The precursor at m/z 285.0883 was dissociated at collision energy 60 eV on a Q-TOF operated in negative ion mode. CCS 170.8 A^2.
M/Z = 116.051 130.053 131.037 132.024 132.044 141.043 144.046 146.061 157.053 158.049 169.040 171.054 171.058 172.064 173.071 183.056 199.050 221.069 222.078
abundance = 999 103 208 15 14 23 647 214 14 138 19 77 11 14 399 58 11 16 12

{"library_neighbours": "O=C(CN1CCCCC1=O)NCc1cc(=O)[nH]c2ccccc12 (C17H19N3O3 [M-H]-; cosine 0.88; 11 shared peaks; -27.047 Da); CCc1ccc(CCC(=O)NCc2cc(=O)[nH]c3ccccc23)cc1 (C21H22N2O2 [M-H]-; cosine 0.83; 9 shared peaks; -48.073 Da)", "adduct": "[M-H]-", "formula": "C15H14N2O4", "fragments": "173.071 C10H9N2O-, 144.046 C9H6NO-, 116.051 C8H6N-", "rdbe": "10", "groups": "carboxylic acid, amide, benzene ring, pyridine", "smiles": "O=C(O)C1(C(=O)NCc2cc(=O)[nH]c3ccccc23)CC1"}
